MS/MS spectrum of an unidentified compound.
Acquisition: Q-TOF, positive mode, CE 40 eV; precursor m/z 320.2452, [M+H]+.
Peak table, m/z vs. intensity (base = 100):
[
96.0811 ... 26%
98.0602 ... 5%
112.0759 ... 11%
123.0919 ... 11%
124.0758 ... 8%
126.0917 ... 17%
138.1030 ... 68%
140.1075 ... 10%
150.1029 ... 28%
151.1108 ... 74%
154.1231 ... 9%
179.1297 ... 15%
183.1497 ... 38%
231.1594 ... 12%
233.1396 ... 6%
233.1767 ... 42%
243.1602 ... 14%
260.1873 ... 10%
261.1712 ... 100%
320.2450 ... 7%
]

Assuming [M+H]+, what neutral mass results? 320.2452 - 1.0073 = 319.2379 Da.
Formula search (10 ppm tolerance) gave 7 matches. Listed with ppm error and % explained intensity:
C14H30FN5O2 -1.3 ppm, 23%
C17H29N5O +2.2 ppm, 95%
C15H34N3O2P -2.9 ppm, 23%
C17H37NS2 +3.7 ppm, 21%
C14H33N5OS -8.3 ppm, 23%
Best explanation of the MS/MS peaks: C17H29N5O (+2.2 ppm, RDBE 6).
With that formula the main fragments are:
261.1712 C14H21N4O+, loss of C3H9N
233.1767 C13H21N4+, loss of C4H9NO
183.1497 C10H19N2O+, loss of C7H11N3
150.1029 C8H12N3+, loss of C9H18N2O
138.1030 C7H12N3+, loss of C10H18N2O
126.0917 C7H12NO+, loss of C10H18N4
96.0811 C6H10N+, loss of C11H20N4O
All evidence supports C17H29N5O with the connectivity Cc1cc(CN2CCC(C(=O)NC(C)C)CC2)nc(N(C)C)n1.
